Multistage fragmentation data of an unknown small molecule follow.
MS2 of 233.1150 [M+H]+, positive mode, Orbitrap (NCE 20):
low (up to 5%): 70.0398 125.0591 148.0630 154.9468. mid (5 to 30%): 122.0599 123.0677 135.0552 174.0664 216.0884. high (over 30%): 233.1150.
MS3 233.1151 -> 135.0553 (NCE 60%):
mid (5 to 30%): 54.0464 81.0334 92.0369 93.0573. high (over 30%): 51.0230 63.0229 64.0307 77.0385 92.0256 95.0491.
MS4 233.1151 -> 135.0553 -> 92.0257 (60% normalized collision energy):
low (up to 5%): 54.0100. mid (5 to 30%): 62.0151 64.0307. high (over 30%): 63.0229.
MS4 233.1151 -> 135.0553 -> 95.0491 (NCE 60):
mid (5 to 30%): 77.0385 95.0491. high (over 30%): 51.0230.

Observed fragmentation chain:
C10H13N6O+ -(C3H6N4)-> C7H7N2O+ -(CH3N2)-> C6H4O+
C10H13N6O+ -(C3H6N4)-> C7H7N2O+ -(CN2)-> C6H7O+
1. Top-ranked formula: C10H12N6O
2. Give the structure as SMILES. COc1ccc(N=Nc2c(N)n[nH]c2N)cc1
